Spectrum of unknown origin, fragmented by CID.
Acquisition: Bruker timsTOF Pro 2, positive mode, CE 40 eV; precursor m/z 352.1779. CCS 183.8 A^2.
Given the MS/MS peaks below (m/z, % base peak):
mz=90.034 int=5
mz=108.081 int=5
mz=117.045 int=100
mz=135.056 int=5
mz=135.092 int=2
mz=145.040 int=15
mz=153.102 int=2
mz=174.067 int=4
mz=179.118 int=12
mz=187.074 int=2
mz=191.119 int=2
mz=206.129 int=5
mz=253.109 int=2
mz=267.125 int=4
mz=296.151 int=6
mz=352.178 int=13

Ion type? [M+H]+. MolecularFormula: C19H21N5O2. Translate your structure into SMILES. c1(CC)nnc(C23CCCC2CN(C(=O)c2ccc(C#N)c(C)n2)C3)o1.
